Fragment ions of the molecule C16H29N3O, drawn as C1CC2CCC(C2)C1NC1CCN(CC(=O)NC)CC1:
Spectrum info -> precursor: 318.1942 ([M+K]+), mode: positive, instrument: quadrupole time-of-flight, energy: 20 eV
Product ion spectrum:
318.1931|52 "C16H29KN3O+" / 287.1509|100 "C15H24KN2O+" / 236.1398|11 / 192.1503|40 "C11H18N3+" / 180.1495|4 "C10H18N3+" / 161.1080|8 "C10H13N2+" / 110.0968|29 "C7H12N+"
CCS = 178.9
